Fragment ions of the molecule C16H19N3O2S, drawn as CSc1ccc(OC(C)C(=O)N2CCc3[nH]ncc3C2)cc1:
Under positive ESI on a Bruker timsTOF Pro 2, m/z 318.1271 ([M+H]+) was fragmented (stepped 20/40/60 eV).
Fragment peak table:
LARGE [above 30% of base peak]: [95.0610, 122.0721, 124.0876, 140.0299, 167.0534, 179.1060, 318.1272]
MEDIUM [5-30%]: [96.0687, 106.0531, 107.0607, 125.0065, 178.0977]
CCS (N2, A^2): 168.4
